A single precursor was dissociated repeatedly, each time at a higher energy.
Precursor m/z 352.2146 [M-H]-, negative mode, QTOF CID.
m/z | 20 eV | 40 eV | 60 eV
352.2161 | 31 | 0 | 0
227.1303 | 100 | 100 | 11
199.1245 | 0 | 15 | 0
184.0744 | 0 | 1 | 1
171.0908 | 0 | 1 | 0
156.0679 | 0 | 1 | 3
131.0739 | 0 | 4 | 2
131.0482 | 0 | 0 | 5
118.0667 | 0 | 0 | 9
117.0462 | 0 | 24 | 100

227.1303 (C13H15N4-) rules the low-energy spectrum, and 117.0462 (C7H5N2-) rules the high-energy one.
Deduce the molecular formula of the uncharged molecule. C20H27N5O
What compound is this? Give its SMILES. O=C(Nc1ccc(-c2nnc3n2CCCCC3)cc1)NC1CCCCC1
